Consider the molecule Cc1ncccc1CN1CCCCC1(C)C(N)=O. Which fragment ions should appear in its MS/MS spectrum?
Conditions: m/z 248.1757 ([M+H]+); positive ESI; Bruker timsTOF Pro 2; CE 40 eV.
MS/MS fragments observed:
tall: 106.0659 [C7H8N+]
medium: 98.0969 [C6H12N+]	79.0545 [C6H7+]	77.0390 [C6H5+]	108.0812 [C7H10N+]
short: 78.0340 [C5H4N+]	93.0577 [C6H7N+]	203.1534 [C13H19N2+]
